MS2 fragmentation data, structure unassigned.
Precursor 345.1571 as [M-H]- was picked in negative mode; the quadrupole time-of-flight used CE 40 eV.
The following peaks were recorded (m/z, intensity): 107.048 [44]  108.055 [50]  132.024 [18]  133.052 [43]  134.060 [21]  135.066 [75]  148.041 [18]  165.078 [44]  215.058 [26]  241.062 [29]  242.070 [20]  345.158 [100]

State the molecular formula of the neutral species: C17H22N4O4. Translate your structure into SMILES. COc1cc(CN2CC(OC)C(c3c[nH]nn3)C2)cc2c1OCCO2.
